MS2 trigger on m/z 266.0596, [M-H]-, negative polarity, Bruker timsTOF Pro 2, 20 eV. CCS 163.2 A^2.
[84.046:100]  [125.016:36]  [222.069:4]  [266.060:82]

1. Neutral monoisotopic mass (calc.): 267.0662
2. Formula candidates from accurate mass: C10H15ClFNO4 (-1.8 ppm), C13H14ClNO3 (+2.5 ppm), C8H15Cl2N5O (+5.7 ppm); 27 CHNOPSFCl formulas within 10 ppm
3. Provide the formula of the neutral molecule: C13H14ClNO3
4. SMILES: O=C(O)C1(C(=O)NCCc2ccccc2Cl)CC1
